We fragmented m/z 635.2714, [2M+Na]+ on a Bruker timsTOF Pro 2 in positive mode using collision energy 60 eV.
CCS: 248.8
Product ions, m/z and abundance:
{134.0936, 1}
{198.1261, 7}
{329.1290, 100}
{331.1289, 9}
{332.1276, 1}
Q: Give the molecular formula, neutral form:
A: C16H22N2O2S
Q: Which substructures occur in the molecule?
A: amide; thioether; benzene ring; pyrrolidine
Q: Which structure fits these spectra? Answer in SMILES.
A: Cc1ccc(C2CCCN2C(=O)CSCC(N)=O)cc1C
